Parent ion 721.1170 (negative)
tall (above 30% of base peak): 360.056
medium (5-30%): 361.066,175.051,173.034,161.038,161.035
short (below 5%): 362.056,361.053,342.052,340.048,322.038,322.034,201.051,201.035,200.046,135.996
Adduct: [2M-H]-
Exact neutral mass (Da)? 361.0629
Composition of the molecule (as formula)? C17H13ClFN3O3
Annotate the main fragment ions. 360.056 C17H12ClFN3O3-
Unsaturation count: 12
What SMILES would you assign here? O=C(Cn1c(=O)[nH]c(=O)c2ccccc21)NCc1ccc(Cl)cc1F
Instrument: Bruker timsTOF Pro 2
CE: 20/40/60 eV combined
Collision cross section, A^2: 248.6
